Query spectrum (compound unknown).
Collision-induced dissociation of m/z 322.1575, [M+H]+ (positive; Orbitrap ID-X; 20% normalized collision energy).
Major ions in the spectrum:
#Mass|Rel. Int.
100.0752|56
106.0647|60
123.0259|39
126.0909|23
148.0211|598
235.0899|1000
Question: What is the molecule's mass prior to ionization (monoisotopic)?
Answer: 321.1511
Question: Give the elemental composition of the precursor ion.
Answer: C16H24N3O2S+
Question: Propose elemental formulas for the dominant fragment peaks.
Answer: 235.0899 C12H15N2OS+; 148.0211 C8H6NS+; 106.0647 C7H8N+; 100.0752 C5H10NO+
Question: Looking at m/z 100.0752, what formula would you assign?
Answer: C5H10NO+
Question: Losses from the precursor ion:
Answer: C4H9NO (morpholine) to 235.0899
Question: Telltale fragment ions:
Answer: 100.0752 = methylene-morpholinium
Question: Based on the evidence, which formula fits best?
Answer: C16H23N3O2S
Question: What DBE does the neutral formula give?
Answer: 7
Question: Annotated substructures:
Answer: amide; tertiary amine; aniline nitrogen; benzene ring; morpholine
Question: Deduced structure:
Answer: c1cc(CN2CCOCC2)ccc1NC(=S)NC(=O)CCC
Question: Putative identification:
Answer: N-{[4-(morpholin-4-ylmethyl)phenyl]carbamothioyl}butanamide
